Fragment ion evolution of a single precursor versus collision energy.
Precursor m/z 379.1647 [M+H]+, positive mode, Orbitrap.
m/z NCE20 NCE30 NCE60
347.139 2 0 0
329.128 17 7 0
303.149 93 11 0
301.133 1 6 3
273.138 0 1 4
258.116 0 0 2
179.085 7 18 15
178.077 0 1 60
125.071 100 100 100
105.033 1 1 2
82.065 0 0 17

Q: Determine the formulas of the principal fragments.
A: 329.128 C21H17N2O2+; 303.149 C20H19N2O+; 179.085 C14H11+; 178.077 C14H10+; 125.071 C6H9N2O+
Q: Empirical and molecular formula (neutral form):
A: C22H22N2O4
Q: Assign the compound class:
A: Benzene and substituted derivatives / Diphenylmethanes
Q: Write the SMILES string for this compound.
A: COC(c1ccccc1)(c1ccccc1)C(Oc1nc(C)cc(C)n1)C(=O)O
Q: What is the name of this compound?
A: Ambrisentan
